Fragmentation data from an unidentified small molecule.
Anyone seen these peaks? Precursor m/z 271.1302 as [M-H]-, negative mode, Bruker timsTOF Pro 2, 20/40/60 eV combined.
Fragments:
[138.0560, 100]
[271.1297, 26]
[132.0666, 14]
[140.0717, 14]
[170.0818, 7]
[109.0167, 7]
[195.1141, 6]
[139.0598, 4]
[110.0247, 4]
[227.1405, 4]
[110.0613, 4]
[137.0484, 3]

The [M-H]- assignment implies a neutral mass of 271.1302 + 1.0073 = 272.1375 Da.
Candidate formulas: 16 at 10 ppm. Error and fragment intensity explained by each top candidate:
C12H20N2O5 +0.9 ppm, 98%
C9H21FN2O6 -3.3 ppm, 14%
C7H21ClN6O3 +4.1 ppm, 25%
C10H17FN6O2 -8.2 ppm, 87%
C10H19F3N2O3 +9.9 ppm, 9%
Selected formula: C12H20N2O5 (error +0.9 ppm, RDBE 4).
Given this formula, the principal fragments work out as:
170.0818 C8H12NO3-, loss of C4H7NO2
140.0717 C7H10NO2-, loss of C5H9NO3
138.0560 C7H8NO2-, loss of C5H11NO3
132.0666 C5H10NO3-, loss of C7H9NO2
109.0167 C5H3NO2-, loss of C7H16NO3
Formula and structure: C12H20N2O5; COCCN(CC(=O)O)C(=O)C1CC(=O)N(CC)C1
